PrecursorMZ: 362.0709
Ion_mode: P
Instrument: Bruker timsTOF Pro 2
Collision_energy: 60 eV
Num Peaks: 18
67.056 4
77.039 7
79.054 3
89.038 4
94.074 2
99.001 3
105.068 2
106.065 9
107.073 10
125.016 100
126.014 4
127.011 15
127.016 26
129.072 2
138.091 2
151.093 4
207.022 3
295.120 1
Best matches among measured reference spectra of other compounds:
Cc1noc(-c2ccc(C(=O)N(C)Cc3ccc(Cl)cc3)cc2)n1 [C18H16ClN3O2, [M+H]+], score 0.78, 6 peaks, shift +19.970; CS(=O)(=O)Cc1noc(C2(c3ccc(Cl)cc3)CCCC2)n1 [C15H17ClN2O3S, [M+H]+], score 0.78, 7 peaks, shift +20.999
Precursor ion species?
[M+H-CH3OH]+
State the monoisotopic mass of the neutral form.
393.0914
Which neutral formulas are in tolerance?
C18H20ClN3O3S (-3.9 ppm), C13H17ClF5N3O3 (+5.0 ppm), C19H12FN5O4 (+6.4 ppm); 166 CHNOPSFCl formulas within 10 ppm
Give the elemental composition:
C18H20ClN3O3S
functional_groups:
ester, amide, methoxy, thioether, benzene ring, pyrazole, aryl chloride
Suggested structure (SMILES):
COC(=O)C1(NC(=O)c2cnn(Cc3ccccc3Cl)c2)CCSCC1
Molecule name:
methyl 4-{1-[(2-chlorophenyl)methyl]-1H-pyrazole-4-amido}thiane-4-carboxylate
